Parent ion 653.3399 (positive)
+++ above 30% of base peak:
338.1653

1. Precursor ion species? [2M+Na]+
2. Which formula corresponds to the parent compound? C18H22FN3O
3. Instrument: Bruker timsTOF Pro 2
4. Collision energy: 20 eV
5. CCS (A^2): 244.9
